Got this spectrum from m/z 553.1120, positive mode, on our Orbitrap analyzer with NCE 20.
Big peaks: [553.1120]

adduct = [M+H]+
formula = C31H20O10
precursor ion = C31H21O10+
